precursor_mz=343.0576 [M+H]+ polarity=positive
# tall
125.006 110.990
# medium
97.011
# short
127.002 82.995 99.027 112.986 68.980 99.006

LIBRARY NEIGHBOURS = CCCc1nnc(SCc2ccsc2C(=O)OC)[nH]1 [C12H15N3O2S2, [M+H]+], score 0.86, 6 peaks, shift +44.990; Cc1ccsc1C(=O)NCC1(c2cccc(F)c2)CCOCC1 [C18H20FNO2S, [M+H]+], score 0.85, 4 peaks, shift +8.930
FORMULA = C17H14N2O2S2
FRAGMENTS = 125.006 C6H5OS+; 110.990 C5H3OS+; 97.011 C5H5S+
SMILES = Cc1ccsc1C(=O)Nc1ccc(NC(=O)c2cccs2)cc1
NAME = 3-methyl-N-[4-(thiophene-2-amido)phenyl]thiophene-2-carboxamide
INSTRUMENT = Bruker timsTOF Pro 2
COLLISION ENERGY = 60 eV
CCS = 187.4
